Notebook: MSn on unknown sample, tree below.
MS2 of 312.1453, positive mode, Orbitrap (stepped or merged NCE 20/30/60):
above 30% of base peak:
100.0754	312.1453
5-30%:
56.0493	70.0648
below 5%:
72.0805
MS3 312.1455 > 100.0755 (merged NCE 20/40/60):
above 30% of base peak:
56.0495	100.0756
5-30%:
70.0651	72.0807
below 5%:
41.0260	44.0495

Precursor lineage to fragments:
C16H18N5O2+ -(C11H8N4O)-> C5H10NO+
adduct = [M+H]+
formula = C16H17N5O2
smiles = N#Cc1cnn(-c2ccccc2)c1NC(=O)CN1CCOCC1
